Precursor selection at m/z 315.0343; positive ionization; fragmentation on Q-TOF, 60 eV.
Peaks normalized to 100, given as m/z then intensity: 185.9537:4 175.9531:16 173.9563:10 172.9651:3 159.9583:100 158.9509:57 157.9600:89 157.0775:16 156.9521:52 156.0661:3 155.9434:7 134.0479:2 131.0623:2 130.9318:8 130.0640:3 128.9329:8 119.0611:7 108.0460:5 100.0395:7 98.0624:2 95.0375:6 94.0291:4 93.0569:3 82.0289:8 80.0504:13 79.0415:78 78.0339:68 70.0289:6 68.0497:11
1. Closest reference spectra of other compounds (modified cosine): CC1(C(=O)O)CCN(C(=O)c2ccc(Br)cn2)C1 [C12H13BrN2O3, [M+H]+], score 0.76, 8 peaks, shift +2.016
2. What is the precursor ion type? [M+H]+
3. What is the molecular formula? C12H15BrN2O3
4. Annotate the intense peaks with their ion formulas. 157.9600 C5H5BrN+; 157.0775 C10H9N2+; 156.9521 C5H4BrN+; 79.0415 C5H5N+; 78.0339 C5H4N+
5. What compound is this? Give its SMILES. c1cncc(Br)c1C(=O)N1CC(OC)CC1CO
6. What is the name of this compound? [(2S,4R)-1-(3-bromopyridine-4-carbonyl)-4-methoxypyrrolidin-2-yl]methanol
